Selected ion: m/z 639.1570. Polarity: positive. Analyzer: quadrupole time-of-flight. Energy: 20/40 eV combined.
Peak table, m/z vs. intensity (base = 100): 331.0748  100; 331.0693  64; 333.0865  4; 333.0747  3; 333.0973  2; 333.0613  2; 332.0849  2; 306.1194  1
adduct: [2M+Na]+
formula: C14H16N2O4S
precursor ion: C28H32N4NaO8S2+
